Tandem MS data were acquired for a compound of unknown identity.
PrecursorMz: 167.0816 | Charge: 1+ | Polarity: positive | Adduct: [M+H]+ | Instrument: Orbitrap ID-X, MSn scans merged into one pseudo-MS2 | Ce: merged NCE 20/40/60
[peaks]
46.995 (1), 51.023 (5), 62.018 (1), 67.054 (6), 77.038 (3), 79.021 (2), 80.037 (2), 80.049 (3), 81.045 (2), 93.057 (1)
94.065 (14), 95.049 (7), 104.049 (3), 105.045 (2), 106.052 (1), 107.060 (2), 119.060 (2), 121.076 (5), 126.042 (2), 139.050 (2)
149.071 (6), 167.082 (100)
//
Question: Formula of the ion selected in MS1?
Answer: C8H11N2O2+
Question: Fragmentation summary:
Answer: 149.071 C8H9N2O+, 121.076 C7H9N2+, 104.049 C7H6N+
Question: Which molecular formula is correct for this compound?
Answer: C8H10N2O2
Question: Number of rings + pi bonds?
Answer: 5
Question: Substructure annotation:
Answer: carboxylic acid, imidazole
Question: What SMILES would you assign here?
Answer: O=C(O)c1ncn2c1CCCC2
